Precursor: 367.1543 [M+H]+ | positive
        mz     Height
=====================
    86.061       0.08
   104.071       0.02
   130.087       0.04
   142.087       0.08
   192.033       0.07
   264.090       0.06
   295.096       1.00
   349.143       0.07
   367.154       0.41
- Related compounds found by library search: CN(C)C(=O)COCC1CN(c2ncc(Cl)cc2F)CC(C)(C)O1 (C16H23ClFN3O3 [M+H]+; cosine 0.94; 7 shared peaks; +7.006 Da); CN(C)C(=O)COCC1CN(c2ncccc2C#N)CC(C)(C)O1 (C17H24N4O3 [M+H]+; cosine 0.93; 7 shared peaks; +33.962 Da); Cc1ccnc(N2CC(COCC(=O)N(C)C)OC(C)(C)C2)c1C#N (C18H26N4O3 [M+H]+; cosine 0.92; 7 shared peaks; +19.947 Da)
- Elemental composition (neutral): C17H23ClN4O3
- State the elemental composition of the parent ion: C17H24ClN4O3+
- Inferred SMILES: CN(C)C(=O)COCC1CN(c2ncc(C#N)cc2Cl)CC(C)(C)O1
- Instrument: Bruker timsTOF Pro 2
- CE: 20 eV
- CCS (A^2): 184.6
